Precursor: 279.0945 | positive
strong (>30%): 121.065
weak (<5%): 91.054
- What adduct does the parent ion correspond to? [M+H]+
- Neutral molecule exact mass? 278.0867
- What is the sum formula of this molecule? C14H12F2N2O2
- Annotated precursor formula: C14H13F2N2O2+
- Unsaturation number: 9
- Structure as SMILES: O(C)c1cccc(CNC(=O)c2ncc(F)cc2F)c1
- Instrument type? Bruker timsTOF Pro 2
- CE: 20 eV
- Collision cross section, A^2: 158.6
